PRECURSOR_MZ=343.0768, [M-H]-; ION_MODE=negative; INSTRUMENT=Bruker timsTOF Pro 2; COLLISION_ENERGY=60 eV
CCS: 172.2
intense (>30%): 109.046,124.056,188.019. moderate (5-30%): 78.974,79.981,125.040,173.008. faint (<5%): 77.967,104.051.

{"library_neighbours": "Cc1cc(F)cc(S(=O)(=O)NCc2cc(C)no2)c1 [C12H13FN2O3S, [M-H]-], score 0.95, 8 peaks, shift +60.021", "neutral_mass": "344.0842", "formula": "C14H17FN2O5S", "groups": "carboxylic acid, amide, sulfonamide, benzene ring, aryl fluoride", "smiles": "Cc1cc(S(=O)(=O)NCC2(CC(N)=O)CC2)cc(C(=O)O)c1F", "name": "5-({[1-(carbamoylmethyl)cyclopropyl]methyl}sulfamoyl)-2-fluoro-3-methylbenzoic acid"}
